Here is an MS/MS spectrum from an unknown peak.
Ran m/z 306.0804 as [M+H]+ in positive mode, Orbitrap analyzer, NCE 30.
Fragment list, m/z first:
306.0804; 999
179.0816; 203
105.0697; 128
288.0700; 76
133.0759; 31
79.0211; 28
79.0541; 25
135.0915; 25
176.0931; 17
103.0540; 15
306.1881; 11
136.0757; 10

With [M+H]+ as the ion type, we get M = 306.0804 - 1.0073 = 305.0731.
Candidates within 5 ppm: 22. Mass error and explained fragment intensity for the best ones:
C15H13ClFN3O 0.0 ppm, 92%
C14H13FN3O2P +0.6 ppm, 92%
C10H10F3N5O3 -1.5 ppm, 95%
C7H17ClFN5O3S +2.2 ppm, 93%
C13H9F2N5O2 +2.3 ppm, 95%
Candidates C15H13ClFN3O and C10H10F3N5O3 explain the spectrum equally; C15H13ClFN3O is correct (0.0 ppm, RDBE 10).
Major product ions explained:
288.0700 C15H12ClFN3+, loss of water (H2O)
133.0759 C8H9N2+, loss of C7H5ClFNO
So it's O=C(Nc1ccc(Cl)c(F)c1)c1cc2c(nn1)CCCC2, which fits C15H13ClFN3O.
